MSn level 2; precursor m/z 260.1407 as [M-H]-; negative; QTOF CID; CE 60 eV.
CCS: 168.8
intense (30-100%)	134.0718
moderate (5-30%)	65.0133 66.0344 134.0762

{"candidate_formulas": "C14H19N3O2 (+1.0 ppm), C7H19N9S (-1.7 ppm), C13H24ClNO2 (-6.1 ppm); 8 CHNOPSFCl formulas within 10 ppm", "formula": "C14H19N3O2", "smiles": "CC1(C(=O)O)CCCN(c2ccnc(C3CC3)n2)C1"}
